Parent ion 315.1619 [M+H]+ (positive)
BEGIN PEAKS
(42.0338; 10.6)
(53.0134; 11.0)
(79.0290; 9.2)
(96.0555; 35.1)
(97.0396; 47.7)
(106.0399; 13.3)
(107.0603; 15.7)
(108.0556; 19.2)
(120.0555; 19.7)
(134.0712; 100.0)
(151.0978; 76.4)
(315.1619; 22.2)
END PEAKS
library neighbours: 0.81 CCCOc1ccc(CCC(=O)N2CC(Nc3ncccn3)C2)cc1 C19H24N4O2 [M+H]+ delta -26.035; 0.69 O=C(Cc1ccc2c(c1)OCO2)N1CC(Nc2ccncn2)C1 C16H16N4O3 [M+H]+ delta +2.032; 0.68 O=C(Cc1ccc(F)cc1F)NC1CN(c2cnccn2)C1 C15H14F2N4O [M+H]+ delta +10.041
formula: C17H19FN4O
fragments: 151.0978 C7H11N4+, 134.0712 C7H8N3+, 97.0396 C4H5N2O+
rdbe: 10
groups: amide, benzene ring, pyrimidine, aryl fluoride
smiles: Cc1ccc(CCC(=O)N2CC(Nc3ncccn3)C2)cc1F
instrument: Orbitrap ID-X, MSn scans merged into one pseudo-MS2
collision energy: NCE 20/30/40/45/60 merged
